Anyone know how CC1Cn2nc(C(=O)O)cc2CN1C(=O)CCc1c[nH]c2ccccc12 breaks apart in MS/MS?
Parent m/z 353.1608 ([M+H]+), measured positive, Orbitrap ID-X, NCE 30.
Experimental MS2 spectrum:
- 130.065	100 C9H8N+
- 136.087	3 C7H10N3+
- 164.082	9 C8H10N3O+
- 172.076	14 C11H10NO+
- 182.093	84 C8H12N3O2+
- 236.082	2
- 264.114	2 C16H14N3O+
- 293.140	7 C17H17N4O+
- 335.151	8 C19H19N4O2+
